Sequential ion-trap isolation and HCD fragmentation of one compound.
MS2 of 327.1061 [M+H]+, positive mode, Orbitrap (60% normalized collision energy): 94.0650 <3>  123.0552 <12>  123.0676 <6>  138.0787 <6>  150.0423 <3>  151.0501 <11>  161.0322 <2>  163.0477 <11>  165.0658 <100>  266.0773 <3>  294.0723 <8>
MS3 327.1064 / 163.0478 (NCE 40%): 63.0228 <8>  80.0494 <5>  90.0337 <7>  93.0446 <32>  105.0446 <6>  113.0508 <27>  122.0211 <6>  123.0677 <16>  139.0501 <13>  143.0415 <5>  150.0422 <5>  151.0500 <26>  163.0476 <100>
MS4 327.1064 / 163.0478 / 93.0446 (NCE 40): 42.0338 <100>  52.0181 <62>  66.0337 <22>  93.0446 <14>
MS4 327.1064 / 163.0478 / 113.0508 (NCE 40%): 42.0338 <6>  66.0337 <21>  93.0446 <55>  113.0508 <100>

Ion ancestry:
C14H14F3N4O2+, minus C8H8N2O2 gives C6H6F3N2+, minus CHF3 gives C5H5N2+
C14H14F3N4O2+, minus C8H8N2O2 gives C6H6F3N2+, minus CF2 gives C5H6FN2+
Q: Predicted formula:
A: C14H13F3N4O2
Q: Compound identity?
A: N-[(2-Methoxypyridin-4-yl)methyl]-2-methyl-6-(trifluoromethyl)pyrimidine-4-carboxamide
Q: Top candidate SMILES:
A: COc1cc(CNC(=O)c2cc(C(F)(F)F)nc(C)n2)ccn1
